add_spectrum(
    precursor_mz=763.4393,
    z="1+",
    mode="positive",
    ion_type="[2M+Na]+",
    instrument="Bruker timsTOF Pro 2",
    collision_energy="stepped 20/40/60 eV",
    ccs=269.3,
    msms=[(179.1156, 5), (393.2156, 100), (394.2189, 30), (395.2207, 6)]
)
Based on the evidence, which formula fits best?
C22H30N2O3
Determine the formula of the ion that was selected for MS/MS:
C44H60N4NaO6+
Q: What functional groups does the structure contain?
amide, benzene ring, piperidine
Assigned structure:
CC(=O)N(C)C1CCN(C(=O)C2CC23CCOc2cc(C)c(C)cc23)CC1
